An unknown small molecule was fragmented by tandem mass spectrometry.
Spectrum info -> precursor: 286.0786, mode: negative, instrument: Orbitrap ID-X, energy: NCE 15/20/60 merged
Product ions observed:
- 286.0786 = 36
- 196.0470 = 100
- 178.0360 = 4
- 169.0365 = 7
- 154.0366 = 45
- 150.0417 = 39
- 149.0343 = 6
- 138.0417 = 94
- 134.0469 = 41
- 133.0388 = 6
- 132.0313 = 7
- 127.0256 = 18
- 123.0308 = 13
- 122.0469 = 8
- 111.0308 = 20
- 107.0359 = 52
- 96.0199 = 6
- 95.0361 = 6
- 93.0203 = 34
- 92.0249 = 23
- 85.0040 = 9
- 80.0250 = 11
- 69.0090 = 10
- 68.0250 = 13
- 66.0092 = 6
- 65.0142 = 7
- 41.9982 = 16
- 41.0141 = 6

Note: [M-H]- assumed; M = 286.0786 + 1.0073 = 287.0859 Da.
Exam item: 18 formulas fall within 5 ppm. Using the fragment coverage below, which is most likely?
C8H8F3N9 +1.4 ppm, 65%
C10H14FN5O2S +2.3 ppm, 99%
C9H13N5O6 -2.5 ppm, 100%
Selected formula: C9H13N5O6 (error -2.5 ppm, RDBE 6).
Main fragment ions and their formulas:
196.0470 C6H6N5O3-, loss of C3H6O3
154.0366 C4H4N5O2-, loss of an anhydropentose (C5H8O4)
150.0417 C5H4N5O-, loss of C4H8O5
138.0417 C4H4N5O-, loss of C5H8O5
134.0469 C5H4N5-, loss of C4H8O6
107.0359 C4H3N4-, loss of C5H9NO6
93.0203 C3HN4-, loss of C6H11NO6
Substructures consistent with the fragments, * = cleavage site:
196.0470 *C(O)C(*)Nc1ncnc(N)c1[N+](=O)[O-]
154.0366 *Nc1ncnc(N)c1[N+](=O)[O-]
138.0417 *Nc1ncnc(N)c1[N+](*)=O
107.0359 *Nc1ncnc(N)c1*
Annotated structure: Clitocine (C9H13N5O6), Nc1ncnc(NC2OC(CO)C(O)C2O)c1[N+](=O)[O-]
The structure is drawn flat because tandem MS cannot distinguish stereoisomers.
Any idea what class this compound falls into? Organic oxygen compounds > Organooxygen compounds > Carbohydrates and carbohydrate conjugates
Dominant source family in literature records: Tricholomataceae
